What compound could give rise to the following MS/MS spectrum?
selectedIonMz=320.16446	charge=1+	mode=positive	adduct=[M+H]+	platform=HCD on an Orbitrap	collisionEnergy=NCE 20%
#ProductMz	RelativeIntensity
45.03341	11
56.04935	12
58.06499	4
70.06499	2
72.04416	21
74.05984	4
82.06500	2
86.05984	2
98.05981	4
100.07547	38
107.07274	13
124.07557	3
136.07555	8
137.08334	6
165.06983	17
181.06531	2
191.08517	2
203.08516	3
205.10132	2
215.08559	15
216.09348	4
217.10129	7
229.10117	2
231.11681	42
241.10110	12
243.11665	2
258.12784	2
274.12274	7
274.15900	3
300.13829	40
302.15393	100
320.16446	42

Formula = C21H21NO2
Smiles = OC1(CC#CCN2CCOCC2)c2ccccc2-c2ccccc21
